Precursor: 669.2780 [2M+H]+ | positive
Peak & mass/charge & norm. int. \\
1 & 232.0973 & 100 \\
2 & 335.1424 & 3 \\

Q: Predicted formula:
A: C17H22N2O3S
Q: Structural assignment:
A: O=C(Nc1cccc(C(=O)N2CCSCC2)c1)C1CCOCC1
Q: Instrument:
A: Bruker timsTOF Pro 2
Q: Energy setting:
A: 60 eV
Q: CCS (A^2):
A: 249.6
